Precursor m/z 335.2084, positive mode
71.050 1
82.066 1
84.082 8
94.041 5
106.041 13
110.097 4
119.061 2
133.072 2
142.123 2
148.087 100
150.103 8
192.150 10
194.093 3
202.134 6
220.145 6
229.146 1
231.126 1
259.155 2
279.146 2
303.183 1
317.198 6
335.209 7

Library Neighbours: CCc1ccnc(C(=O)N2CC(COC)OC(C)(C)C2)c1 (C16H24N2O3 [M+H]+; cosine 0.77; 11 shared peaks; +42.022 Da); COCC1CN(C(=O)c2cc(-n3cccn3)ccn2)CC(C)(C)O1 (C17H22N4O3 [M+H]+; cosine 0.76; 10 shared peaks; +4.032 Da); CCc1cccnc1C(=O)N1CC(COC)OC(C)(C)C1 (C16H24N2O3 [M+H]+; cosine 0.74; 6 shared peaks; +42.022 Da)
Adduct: [M+H]+
Formula: C17H26N4O3
Smiles: COCC1CN(C(=O)c2ccnc(N3CCCC3)n2)CC(C)(C)O1
Instrument: Bruker timsTOF Pro 2
Collision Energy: 40 eV
Ccs: 183.8
